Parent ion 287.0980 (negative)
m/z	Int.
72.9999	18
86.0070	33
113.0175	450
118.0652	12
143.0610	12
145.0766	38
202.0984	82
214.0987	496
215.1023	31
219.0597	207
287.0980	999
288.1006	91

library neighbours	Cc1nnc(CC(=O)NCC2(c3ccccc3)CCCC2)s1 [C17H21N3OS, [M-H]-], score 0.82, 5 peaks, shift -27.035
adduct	[M-H]-
neutral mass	288.1045
formula	C14H16N4OS
fragments	145.0766 C9H9N2-; 113.0175 C4H5N2S-
smiles	Cc1nnc(CC(=O)NCC2(c3ccncc3)CC2)s1
instrument	Bruker timsTOF Pro 2
collision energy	stepped 20/40/60 eV
ccs	171.7
